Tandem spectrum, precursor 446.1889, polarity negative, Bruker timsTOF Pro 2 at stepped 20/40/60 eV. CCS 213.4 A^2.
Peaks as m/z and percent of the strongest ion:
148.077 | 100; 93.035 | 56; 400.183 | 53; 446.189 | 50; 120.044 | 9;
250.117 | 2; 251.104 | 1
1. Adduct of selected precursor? [M+HCOO]-
2. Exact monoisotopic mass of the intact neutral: 401.1915
3. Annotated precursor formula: C23H26F2N3O4-
4. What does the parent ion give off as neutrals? CH2O2 (formic acid from the adduct) to 400.183
5. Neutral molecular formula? C22H25F2N3O2
6. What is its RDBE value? 11
7. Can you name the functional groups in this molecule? tertiary amine, urea, benzene ring, piperidine, aryl fluoride
8. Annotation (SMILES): O=C(NC1CCN(Cc2ccc(F)c(F)c2)CC1)NC1CCOc2ccccc21
